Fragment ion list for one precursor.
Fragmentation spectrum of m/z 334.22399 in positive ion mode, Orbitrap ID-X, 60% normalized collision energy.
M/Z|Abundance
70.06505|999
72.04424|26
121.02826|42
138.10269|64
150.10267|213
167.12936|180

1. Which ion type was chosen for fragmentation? [M+H]+
2. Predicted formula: C17H27N5O2
3. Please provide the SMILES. C1CCCn2c(nnc2CNC(=O)C2CCCN2C(=O)CCC)C1
